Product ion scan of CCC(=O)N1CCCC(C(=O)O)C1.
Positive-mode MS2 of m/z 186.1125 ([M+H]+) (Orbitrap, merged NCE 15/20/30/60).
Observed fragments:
- 56.0492;24%
- 57.0333;13%
- 84.0805;96%
- 112.0756;52%
- 130.0862;71%
- 140.1069;37%
- 168.1020;100%
- 186.1126;84%
